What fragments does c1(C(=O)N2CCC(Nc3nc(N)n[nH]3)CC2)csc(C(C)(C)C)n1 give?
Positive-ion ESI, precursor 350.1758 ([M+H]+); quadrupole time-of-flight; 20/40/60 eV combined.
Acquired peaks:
{"ions": [[111.9860,4],[168.0489,100],[186.0595,5],[197.0752,5],[251.1220,26],[267.1030,15],[332.1662,7],[350.1761,57]]}
